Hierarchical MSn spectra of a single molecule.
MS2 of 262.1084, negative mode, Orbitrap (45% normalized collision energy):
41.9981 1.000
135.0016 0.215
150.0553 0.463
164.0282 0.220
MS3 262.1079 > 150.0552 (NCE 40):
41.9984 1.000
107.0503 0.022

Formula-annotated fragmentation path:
C14H16NO4- -(C6H8O2)-> C8H8NO2-
adduct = [M-H]-
formula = C14H17NO4
smiles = O=C(NCC1(C(=O)O)CCC1)c1ccc(CO)cc1
